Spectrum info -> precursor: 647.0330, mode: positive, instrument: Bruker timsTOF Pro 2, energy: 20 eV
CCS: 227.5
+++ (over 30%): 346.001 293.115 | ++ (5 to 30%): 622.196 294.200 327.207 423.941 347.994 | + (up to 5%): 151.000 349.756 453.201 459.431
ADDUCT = [2M+H]+
FORMULA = C15H11Cl2NO3
